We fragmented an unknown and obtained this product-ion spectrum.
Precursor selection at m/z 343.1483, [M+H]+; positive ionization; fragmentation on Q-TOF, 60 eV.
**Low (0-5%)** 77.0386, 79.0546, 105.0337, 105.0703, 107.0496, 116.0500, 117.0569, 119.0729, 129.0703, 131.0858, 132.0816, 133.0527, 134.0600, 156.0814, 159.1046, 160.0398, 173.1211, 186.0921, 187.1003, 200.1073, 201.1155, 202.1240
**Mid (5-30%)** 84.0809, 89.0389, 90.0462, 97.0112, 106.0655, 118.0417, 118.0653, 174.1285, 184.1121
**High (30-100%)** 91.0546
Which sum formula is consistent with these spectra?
C19H22N2O2S
Please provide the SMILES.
C(NC(=O)Cc1ccsc1)c1ccc(C(=O)N2CCCCC2)cc1
Identity:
N-{[4-(piperidine-1-carbonyl)phenyl]methyl}-2-(thiophen-3-yl)acetamide
